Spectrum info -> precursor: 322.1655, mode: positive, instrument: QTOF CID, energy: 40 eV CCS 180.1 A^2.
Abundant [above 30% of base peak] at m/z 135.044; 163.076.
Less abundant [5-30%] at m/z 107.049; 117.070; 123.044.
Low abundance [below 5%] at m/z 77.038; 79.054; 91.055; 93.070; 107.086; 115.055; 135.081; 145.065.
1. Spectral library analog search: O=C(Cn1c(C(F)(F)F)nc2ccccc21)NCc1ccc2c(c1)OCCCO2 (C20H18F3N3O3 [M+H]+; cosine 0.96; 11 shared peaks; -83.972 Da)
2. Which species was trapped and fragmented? [M+H]+
3. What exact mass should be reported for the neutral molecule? 321.1576
4. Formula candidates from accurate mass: C14H24FNO6 (-1.7 ppm), C17H23NO5 (+1.9 ppm), C12H24ClN5O3 (+4.5 ppm), C10H20FN7O4 (+6.7 ppm), C8H22F3N7OS (+7.3 ppm); 26 CHNOPSFCl formulas within 10 ppm
5. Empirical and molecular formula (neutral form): C17H23NO5
6. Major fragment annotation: 163.076 C10H11O2+; 135.044 C8H7O2+; 117.070 C9H9+
7. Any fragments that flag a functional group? 107.049 = hydroxybenzyl; 77.038 = phenyl
8. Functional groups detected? carboxylic acid, amide, benzene ring
9. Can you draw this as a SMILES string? CC(C)(CC(=O)O)CC(=O)NCc1ccc2c(c1)OCCCO2
10. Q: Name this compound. 4-{[(3,4-dihydro-2H-1,5-benzodioxepin-7-yl)methyl]carbamoyl}-3,3-dimethylbutanoic acid
